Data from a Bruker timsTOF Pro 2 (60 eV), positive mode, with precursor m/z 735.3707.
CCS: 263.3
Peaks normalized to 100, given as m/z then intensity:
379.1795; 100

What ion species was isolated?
[2M+Na]+
Formula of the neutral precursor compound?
C21H25FN2O2
